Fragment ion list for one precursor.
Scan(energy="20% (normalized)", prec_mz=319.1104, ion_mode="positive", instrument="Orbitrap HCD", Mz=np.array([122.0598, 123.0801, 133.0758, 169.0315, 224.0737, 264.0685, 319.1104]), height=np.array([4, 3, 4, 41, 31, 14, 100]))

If [M+H]+ is correct, the neutral compound is 319.1104 - 1.0073 = 318.1031 Da.
We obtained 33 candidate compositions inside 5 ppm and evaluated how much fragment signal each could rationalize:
C10H19N6O2PS +1.1 ppm, 85%
C16H18N2O3S -2.2 ppm, 100%
C9H15FN8O2S +2.7 ppm, 85%
C14H12F2N6O -3.0 ppm, 100%
C8H20ClFN6O2S -3.1 ppm, 46%
Fragments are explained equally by C16H18N2O3S and C14H12F2N6O; identified formula C16H18N2O3S (-2.2 ppm, RDBE 9).
Subformula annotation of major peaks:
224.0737 C11H14NO2S+, loss of C5H5NO
169.0315 C8H9O2S+, loss of C8H10N2O
133.0758 C8H9N2+, loss of C8H10O3S
122.0598 C7H8NO+, loss of C9H11NO2S
Proposed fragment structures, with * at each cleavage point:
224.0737 *C1CN(S(=O)(=O)c2ccc(C)c(C)c2)C1
169.0315 *S(=O)(=O)c1ccc(C)c(C)c1
Verdict: Cc1ccc(S(=O)(=O)N2CC(Oc3cccnc3)C2)cc1C (formula C16H18N2O3S).
